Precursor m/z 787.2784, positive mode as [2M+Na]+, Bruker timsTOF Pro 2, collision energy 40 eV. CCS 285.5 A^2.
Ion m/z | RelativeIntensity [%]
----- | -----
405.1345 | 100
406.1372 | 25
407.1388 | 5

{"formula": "C20H19FN4O3"}
